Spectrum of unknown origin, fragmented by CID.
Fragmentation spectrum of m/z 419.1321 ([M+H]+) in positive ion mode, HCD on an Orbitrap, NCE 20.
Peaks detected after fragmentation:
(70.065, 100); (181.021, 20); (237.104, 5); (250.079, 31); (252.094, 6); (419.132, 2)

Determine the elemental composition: C20H17F3N4O3. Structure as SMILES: COc1ccc(NC(=O)N2CCCC2c2nc(-c3ccc(F)cc3F)no2)cc1F.
